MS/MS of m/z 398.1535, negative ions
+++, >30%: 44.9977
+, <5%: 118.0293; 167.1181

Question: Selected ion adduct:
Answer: [M+HCOO]-
Question: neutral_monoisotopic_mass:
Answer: 353.1551
Question: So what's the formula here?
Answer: C17H21F2N3O3
Question: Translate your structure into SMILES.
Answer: O=C(NC1CC1)C1CCCN(C(=O)c2cccnc2OCC(F)F)C1
Question: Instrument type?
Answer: Orbitrap ID-X
Question: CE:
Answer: NCE 60
